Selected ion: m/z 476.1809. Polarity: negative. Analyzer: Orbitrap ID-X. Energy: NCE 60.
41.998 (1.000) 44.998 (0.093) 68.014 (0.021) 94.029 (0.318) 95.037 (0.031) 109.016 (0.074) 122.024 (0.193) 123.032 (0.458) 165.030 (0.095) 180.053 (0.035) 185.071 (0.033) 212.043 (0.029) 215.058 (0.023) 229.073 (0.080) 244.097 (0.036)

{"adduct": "[M+HCOO]-", "neutral_mass": "431.1845", "formula": "C25H25N3O4", "fragments": "123.032 C6H5NO2-; 94.029 C5H4NO-; 41.998 CNO-", "diagnostic_ions": "41.998 = cyanate", "rdbe": "15", "smiles": "O(Cc1cccc(OC)c1)c1cn(C)c(C(=O)NCCc2c[nH]c3ccccc23)cc1=O"}
